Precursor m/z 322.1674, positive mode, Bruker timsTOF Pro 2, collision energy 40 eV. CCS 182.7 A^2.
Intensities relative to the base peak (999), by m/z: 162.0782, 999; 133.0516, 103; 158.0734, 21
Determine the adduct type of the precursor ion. [M+H]+
What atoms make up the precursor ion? C18H20N5O+
Note: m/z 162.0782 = C7H8N5+
So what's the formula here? C18H19N5O
Deduced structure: COc1cccc(C2=CCN(c3ncnc4c3cnn4C)CC2)c1
